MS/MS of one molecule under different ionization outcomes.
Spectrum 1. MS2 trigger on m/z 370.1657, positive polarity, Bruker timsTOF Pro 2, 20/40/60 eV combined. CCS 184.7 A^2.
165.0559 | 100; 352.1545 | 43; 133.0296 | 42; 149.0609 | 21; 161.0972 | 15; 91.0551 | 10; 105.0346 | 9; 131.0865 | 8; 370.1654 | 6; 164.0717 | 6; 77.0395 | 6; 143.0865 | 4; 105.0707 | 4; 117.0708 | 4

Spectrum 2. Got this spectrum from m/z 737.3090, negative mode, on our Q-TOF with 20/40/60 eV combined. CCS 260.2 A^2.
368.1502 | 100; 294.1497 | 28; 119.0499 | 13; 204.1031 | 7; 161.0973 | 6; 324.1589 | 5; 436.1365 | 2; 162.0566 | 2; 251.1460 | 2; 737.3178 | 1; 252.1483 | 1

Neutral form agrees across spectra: 369.1584 from 370.1657 as [M+H]+; 369.1581 from 737.3090 as [2M-H]-.
Formula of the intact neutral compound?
C21H23NO5
Assign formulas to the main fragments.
from the [M+H]+ precursor, 352.1545 C21H22NO4+, 165.0559 C9H9O3+, 161.0972 C11H13O+, 149.0609 C9H9O2+, 133.0296 C8H5O2+
Annotated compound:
2-methoxy-5-{[(4-phenyloxan-4-yl)formamido]methyl}benzoic acid
Putative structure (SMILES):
COc1ccc(CNC(=O)C2(c3ccccc3)CCOCC2)cc1C(=O)O
